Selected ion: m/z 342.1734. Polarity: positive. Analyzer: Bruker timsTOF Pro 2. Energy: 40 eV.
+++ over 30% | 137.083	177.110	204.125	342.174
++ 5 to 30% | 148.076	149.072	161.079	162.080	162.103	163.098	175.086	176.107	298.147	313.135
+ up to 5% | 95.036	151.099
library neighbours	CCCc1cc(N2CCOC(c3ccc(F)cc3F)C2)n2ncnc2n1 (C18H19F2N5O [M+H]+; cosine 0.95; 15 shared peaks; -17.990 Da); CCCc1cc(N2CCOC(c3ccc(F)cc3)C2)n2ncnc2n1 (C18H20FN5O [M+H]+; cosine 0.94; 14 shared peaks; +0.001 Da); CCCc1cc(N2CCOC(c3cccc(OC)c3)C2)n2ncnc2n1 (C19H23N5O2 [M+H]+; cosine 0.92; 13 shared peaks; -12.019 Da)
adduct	[M+H]+
formula	C18H20FN5O
fragments	313.135 C16H16FN5O+; 298.147 C16H17FN5+; 204.125 C10H14N5+; 163.098 C8H11N4+; 148.076 C9H10NO+
smiles	CCCc1cc(N2CCOC(c3cccc(F)c3)C2)n2ncnc2n1
